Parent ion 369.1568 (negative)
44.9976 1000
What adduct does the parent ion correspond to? [M+HCOO]-. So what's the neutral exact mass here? 324.1586. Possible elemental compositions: C18H20N4O2 (-0.1 ppm), C10H21F5N4O2 (+0.4 ppm), C10H22ClFN8O (-1.0 ppm), C13H20F4N4O (+3.9 ppm), C11H17FN10O (+4.7 ppm); 18 CHNOPSFCl formulas within 5 ppm. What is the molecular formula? C18H20N4O2. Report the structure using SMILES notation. CNC(=O)C1CCCN(C(=O)c2cncnc2-c2ccccc2)C1. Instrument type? Orbitrap ID-X. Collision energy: 15% (normalized).
